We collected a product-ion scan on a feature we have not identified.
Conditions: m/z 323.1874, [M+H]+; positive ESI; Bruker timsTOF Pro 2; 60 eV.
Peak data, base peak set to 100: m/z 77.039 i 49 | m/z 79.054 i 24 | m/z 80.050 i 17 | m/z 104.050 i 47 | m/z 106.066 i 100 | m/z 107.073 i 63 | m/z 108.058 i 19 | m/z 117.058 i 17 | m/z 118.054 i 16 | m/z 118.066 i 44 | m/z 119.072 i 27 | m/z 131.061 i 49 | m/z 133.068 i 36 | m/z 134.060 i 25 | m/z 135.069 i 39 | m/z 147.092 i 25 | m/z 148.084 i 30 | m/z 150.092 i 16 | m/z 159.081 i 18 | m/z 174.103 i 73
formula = C19H22N4O
smiles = c1ccc(OC)cc1N1CCN(c2nc(C)cc(C)c2C#N)CC1
